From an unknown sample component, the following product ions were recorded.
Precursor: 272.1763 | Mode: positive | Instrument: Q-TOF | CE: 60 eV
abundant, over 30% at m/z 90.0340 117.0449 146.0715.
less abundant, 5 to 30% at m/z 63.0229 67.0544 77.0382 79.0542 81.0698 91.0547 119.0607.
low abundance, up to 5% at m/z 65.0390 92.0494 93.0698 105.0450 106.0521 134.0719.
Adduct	[M+H]+
Neutral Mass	271.1685
Precursor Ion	C16H22N3O+
Fragments	146.0715 C8H8N3+; 119.0607 C7H7N2+; 117.0449 C7H5N2+; 90.0340 C6H4N+; 77.0382 C6H5+
Formula	C16H21N3O
Rdbe	8
Groups	alcohol; aniline nitrogen; nitrile; pyridine; piperidine
Smiles	Cc1nc(N2CCC3(O)CCCCC3C2)ccc1C#N
Name	6-(4a-hydroxy-decahydroisoquinolin-2-yl)-2-methylpyridine-3-carbonitrile
